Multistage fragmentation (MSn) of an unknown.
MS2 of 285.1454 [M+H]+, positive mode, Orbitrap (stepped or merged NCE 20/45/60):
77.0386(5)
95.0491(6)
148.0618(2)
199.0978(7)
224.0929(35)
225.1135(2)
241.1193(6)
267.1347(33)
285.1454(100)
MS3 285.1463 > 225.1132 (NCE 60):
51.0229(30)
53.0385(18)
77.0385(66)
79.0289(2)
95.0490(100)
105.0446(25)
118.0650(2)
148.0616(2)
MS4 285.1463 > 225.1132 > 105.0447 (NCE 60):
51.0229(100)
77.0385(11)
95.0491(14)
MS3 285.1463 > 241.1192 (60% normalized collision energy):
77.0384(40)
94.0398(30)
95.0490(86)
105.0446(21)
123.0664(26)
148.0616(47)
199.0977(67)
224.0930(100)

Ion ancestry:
C14H17N6O+ -(CH4N2O)-> C13H13N4+
C14H17N6O+ -(C2H4O)-> C12H13N6+
{"formula": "C14H16N6O", "smiles": "Cn1ncc2c(Nc3ccccc3)nc(NCCO)nc21"}
